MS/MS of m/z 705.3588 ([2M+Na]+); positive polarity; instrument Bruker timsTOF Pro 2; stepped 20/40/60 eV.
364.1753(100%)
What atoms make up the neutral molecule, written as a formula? C18H23N5O2
How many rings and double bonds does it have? 10
